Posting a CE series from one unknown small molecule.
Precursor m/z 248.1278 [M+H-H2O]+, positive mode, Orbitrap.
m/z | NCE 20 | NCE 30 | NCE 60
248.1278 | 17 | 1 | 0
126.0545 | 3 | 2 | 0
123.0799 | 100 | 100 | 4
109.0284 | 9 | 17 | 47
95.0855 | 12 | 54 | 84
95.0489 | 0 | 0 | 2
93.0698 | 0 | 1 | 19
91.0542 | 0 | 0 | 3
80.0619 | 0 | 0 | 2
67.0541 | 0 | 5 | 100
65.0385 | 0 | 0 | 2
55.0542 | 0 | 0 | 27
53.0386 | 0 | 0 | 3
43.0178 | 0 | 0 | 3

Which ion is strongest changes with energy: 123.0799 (C8H11O+) at the low end, 67.0541 (C5H7+) at the high end.
1. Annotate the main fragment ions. 123.0799 C8H11O+, 109.0284 C6H5O2+, 95.0855 C7H11+, 93.0698 C7H9+, 67.0541 C5H7+, 55.0542 C4H7+
2. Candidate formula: C14H19NO4
3. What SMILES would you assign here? Cc1occc1C(=O)NC1CCCCCC1C(=O)O
